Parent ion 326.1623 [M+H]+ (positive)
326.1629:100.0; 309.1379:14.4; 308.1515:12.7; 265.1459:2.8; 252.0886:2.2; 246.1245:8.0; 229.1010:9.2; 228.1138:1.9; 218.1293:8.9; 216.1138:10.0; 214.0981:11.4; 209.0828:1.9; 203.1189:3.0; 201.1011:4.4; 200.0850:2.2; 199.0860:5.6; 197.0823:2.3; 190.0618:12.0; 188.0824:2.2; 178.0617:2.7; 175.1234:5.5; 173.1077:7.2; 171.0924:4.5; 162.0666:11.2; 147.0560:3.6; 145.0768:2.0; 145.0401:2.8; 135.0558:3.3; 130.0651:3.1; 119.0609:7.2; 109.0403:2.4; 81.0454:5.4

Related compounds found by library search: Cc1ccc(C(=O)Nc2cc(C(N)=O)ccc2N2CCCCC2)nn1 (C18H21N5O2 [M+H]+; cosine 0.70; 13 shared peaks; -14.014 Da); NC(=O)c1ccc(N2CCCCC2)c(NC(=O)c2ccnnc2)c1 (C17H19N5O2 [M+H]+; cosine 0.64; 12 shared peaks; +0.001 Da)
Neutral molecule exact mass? 325.1539
Deduce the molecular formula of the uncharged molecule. C17H19N5O2
Contained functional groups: amide; aniline nitrogen; benzene ring; piperidine; pyrimidine
Write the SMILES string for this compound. NC(=O)c1ccc(N2CCCCC2)c(NC(=O)c2ccncn2)c1
Proposed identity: N-[5-carbamoyl-2-(piperidin-1-yl)phenyl]pyrimidine-4-carboxamide
Which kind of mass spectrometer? Bruker timsTOF Pro 2
Collision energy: stepped 20/40/60 eV
Collision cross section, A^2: 180.0
